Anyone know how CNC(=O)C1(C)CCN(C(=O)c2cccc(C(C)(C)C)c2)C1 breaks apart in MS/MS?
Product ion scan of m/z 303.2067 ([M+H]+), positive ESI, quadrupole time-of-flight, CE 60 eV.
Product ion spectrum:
65.0389 3
77.0385 21
79.0541 15
91.0543 91
93.0702 10
103.0545 12
105.0701 100
107.0856 4
115.0547 16
117.0702 16
118.0778 17
131.0861 13
133.1016 29
161.0968 23
CCS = 178.4
